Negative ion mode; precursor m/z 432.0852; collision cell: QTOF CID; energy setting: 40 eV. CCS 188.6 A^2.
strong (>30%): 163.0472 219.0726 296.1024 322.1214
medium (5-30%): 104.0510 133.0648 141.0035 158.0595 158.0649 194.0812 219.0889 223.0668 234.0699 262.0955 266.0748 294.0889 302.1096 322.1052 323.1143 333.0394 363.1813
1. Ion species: [M+HCOO]-
2. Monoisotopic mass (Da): 387.0864
3. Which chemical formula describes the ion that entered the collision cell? C17H17F3N3O5S-
4. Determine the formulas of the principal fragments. 302.1096 C16H14F2N3O-, 296.1024 C14H13F3N3O-, 163.0472 C6H6F3N2-, 104.0510 C7H6N-
5. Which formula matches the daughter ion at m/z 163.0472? C6H6F3N2-
6. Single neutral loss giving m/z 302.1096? CH3FO4S
7. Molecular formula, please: C16H16F3N3O3S
8. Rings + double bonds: 9
9. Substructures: amide; benzene ring; pyrazole; trifluoromethyl
10. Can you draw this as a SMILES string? Cc1nn(CC(F)(F)F)cc1C(=O)N1CCS(=O)(=O)c2ccccc2C1
